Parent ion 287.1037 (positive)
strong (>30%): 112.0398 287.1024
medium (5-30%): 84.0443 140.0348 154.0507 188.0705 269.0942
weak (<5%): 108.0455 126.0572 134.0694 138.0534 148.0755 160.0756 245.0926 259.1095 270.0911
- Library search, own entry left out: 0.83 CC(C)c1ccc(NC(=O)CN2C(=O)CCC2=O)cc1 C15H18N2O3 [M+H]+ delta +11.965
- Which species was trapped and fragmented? [M+H]+
- Which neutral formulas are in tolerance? C11H21F2O2PS (-1.3 ppm), C7H16ClFN6O3 (+2.7 ppm), C15H14N2O4 (+3.7 ppm), C13H16F2N2OS (+4.5 ppm); 40 CHNOPSFCl formulas within 10 ppm
- what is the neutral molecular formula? C15H14N2O4
- What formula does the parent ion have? C15H15N2O4+
- Which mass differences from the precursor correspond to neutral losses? H2O (water) to 269.0942, CO (carbon monoxide) to 259.1095
- Annotated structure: COc1ccc(-c2cc(CN3C(=O)CCC3=O)on2)cc1
- Instrument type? Bruker timsTOF Pro 2
- Collision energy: 20 eV
- Collision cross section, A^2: 167.9
